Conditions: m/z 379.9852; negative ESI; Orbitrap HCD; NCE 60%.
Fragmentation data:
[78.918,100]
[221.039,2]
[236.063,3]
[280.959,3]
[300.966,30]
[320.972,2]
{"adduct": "[M-H]-", "formula": "C15H10BrF2N3O2", "smiles": "Cn1cnc2c(F)c(Nc3ccc(Br)cc3F)c(C(=O)O)cc21"}
